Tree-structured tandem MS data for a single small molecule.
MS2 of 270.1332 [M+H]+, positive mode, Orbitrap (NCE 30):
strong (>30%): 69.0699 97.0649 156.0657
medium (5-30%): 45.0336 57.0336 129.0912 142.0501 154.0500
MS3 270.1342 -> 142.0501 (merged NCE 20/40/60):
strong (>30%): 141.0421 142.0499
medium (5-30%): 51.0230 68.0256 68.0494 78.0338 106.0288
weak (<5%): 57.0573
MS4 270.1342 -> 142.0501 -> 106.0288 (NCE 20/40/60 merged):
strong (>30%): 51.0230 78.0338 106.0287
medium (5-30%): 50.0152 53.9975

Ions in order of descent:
C13H20NO5+ -(C7H12O2)-> C6H8NO3+ -(H4O2)-> C6H4NO+
Formula	C13H19NO5
Class	Organoheterocyclic compounds > Pyridines and derivatives > Hydropyridines
Smiles	COC(O)(CC(C)C)C1Oc2cc(C)[nH]c(=O)c2O1
